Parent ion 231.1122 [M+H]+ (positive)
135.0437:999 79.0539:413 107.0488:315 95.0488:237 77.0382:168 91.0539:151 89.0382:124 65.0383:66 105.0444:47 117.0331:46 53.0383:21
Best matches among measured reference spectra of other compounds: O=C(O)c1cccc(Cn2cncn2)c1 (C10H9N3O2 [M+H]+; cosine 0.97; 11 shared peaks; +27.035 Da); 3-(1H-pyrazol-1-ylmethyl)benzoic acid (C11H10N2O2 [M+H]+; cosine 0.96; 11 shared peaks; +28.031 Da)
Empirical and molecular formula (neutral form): C13H14N2O2
Major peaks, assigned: 135.0437 C8H7O2+, 107.0488 C7H7O+, 79.0539 C6H7+
Structurally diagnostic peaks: 91.0539 = benzyl/tropylium, 77.0382 = phenyl
Q: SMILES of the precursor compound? Cc1cc(C)n(Cc2cccc(C(=O)O)c2)n1
Instrument: Orbitrap ID-X
Energy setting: NCE 60%
